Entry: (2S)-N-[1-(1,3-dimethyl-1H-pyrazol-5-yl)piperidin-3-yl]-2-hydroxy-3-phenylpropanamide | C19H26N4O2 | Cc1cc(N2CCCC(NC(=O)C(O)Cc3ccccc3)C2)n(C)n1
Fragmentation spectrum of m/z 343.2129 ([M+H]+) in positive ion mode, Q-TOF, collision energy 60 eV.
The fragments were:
103.055  44.3 (C8H7+),
110.073  63.3 (C5H8N3+),
122.072  61.4 (C6H8N3+),
124.087  100.0 (C6H10N3+),
150.103  45.0 (C8H12N3+),
162.103  68.1 (C9H12N3+),
178.134  80.8 (C10H16N3+),
195.161  48.6 (C10H19N4+)
Ion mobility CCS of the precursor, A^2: 184.1
